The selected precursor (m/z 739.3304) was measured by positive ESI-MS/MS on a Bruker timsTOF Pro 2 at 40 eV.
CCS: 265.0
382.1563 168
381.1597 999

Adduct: [2M+Na]+
Formula: C20H23FN2O3
